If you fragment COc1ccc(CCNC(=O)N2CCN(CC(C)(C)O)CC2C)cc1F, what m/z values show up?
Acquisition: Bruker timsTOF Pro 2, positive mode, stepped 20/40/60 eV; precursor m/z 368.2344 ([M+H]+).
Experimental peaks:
97.077=6 [C5H9N2+] 98.084=3 [C5H10N2+] 98.097=3 [C6H12N+] 99.092=3 [C5H11N2+]
112.113=7 [C7H14N+] 140.131=11 [C8H16N2+] 155.155=35 [C9H19N2+] 173.166=100 [C9H21N2O+]
368.235=3 [C19H31FN3O3+]
CCS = 179.0
